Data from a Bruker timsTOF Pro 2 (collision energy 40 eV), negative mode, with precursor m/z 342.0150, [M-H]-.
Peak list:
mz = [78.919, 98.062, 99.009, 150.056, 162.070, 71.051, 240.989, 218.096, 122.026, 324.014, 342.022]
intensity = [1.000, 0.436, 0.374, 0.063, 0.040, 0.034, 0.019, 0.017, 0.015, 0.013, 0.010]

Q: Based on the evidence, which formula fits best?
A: C14H15BrFNO3
Q: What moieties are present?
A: carboxylic acid; amide; benzene ring; pyrrolidine; aryl fluoride; aryl bromide
Q: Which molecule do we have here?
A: 4-[2-(3-bromo-5-fluorophenyl)pyrrolidin-1-yl]-4-oxobutanoic acid
Q: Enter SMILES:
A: O=C(O)CCC(=O)N1CCCC1c1cc(F)cc(Br)c1
